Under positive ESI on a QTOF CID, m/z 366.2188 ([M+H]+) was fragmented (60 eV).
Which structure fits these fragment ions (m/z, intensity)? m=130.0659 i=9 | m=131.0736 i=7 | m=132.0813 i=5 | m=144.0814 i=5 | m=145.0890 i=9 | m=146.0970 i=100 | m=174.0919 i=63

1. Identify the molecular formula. C22H27N3O2
2. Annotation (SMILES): CN(C)C(=O)C(Cc1ccccc1)NCc1ccc2c(c1)CCC(=O)N2C
